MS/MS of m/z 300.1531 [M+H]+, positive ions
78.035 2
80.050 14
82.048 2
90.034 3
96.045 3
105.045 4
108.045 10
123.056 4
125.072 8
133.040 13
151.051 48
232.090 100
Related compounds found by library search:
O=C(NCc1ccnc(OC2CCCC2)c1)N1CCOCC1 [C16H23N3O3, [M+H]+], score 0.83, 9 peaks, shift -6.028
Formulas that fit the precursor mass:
C16H23ClFNO (+2.0 ppm), C9H25N5O2S2 (+2.9 ppm), C14H19F2N3O2 (+4.3 ppm); 25 CHNOPSFCl formulas within 10 ppm
Proposed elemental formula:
C14H19F2N3O2
Suggested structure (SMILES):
O=C(NCc1ccnc(OC2CCCC2)c1)NCC(F)F
Instrument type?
Bruker timsTOF Pro 2
CE:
stepped 20/40/60 eV
Collision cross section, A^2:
169.7
